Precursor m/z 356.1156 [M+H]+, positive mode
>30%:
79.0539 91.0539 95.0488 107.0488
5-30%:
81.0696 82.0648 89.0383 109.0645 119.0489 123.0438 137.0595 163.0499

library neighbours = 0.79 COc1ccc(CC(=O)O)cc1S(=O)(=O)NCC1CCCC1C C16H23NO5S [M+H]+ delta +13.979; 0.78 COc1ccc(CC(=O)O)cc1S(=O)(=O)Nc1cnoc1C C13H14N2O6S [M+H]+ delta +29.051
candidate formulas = C14H19Cl2N7 (+1.2 ppm), C16H21NO6S (-1.8 ppm), C16H18FNO7 (+4.5 ppm); 38 CHNOPSFCl formulas within 5 ppm
formula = C16H21NO6S
smiles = COc1ccc(CC(=O)O)cc1S(=O)(=O)N1CCC2(CCO2)CC1
instrument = Orbitrap ID-X
collision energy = NCE 60
